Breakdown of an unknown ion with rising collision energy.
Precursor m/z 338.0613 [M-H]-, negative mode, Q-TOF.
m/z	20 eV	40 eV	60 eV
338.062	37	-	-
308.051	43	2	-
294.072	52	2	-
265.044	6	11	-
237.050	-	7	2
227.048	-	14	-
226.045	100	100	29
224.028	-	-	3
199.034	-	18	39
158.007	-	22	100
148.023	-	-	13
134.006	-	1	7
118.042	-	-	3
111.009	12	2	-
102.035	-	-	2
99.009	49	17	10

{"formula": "C17H13N3O3S", "smiles": "O=C1CC(C(=O)Nc2ccc(-c3nc4ccccc4s3)cn2)CO1"}
